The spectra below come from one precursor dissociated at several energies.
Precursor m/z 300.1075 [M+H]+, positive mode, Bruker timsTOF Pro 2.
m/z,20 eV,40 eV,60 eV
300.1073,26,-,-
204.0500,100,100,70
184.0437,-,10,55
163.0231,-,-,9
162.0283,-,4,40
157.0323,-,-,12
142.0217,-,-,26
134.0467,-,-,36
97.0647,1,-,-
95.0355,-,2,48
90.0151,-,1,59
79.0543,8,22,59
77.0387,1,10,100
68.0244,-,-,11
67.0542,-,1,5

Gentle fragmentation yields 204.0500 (C6H5F3N5+) as the main ion, while stronger fragmentation makes 77.0387 (C6H5+) the main ion.
FRAGMENTS: 204.0500 C6H5F3N5+; 134.0467 C5H4N5+; 79.0543 C6H7+; 77.0387 C6H5+
FORMULA: C12H12F3N5O
SMILES: OCC1C=CC(Nc2cc(C(F)(F)F)nc3ncnn23)C1
